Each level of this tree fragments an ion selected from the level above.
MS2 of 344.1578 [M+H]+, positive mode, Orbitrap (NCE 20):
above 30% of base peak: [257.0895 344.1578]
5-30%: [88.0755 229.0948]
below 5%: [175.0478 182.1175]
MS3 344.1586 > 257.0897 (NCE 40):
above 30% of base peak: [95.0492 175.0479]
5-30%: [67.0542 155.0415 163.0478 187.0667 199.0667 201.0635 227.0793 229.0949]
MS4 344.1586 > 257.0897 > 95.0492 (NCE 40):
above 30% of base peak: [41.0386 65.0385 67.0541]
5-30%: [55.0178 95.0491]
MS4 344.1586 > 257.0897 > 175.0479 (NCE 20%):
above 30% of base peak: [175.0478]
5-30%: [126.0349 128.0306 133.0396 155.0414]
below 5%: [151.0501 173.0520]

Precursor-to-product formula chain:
C16H21F3N3O2+ -(C4H9NO)-> C12H12F3N2O+ -(C6H5F3N2)-> C6H7O+
C16H21F3N3O2+ -(C4H9NO)-> C12H12F3N2O+ -(C5H6O)-> C7H6F3N2+
- Formula: C16H20F3N3O2
- Structure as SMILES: O1CCN(C(=O)C2CCN(c3ncccc3C(F)(F)F)CC2)CC1
- What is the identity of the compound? 4-{1-[3-(trifluoromethyl)pyridin-2-yl]piperidine-4-carbonyl}morpholine
